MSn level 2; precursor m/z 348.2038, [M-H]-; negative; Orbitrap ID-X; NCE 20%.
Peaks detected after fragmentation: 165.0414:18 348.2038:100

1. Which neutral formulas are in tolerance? C17H27N5O3 (-0.9 ppm), C12H28ClN9O (+1.6 ppm), C11H28N9O2P (+2.1 ppm), C12H27F4N5O2 (+2.8 ppm), C16H31NO7 (+2.9 ppm); 9 CHNOPSFCl formulas within 5 ppm
2. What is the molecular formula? C17H27N5O3
3. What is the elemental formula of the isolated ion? C17H26N5O3-
4. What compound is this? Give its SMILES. CC(C)CN(CC(C)C)C(=O)CCn1c(=O)c2[nH]cnc2n(C)c1=O
